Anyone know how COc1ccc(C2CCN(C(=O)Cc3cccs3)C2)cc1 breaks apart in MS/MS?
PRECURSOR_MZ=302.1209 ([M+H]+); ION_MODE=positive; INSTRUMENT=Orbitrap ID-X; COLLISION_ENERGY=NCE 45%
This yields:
{mz 44.0492 intensity 5 = C2H6N+, mz 45.9870 intensity 5, mz 46.9947 intensity 13, mz 62.0181 intensity 87, mz 70.0647 intensity 9 = C4H8N+, mz 91.0538 intensity 14 = C7H7+, mz 97.0103 intensity 21 = C5H5S+, mz 119.0488 intensity 9 = C8H7O+, mz 121.0645 intensity 9 = C8H9O+, mz 135.0435 intensity 7, mz 161.0960 intensity 66 = C11H13O+, mz 175.0978 intensity 100 = C11H13NO+, mz 184.0752 intensity 5 = C12H10NO+, mz 302.1192 intensity 13 = C17H20NO2S+}
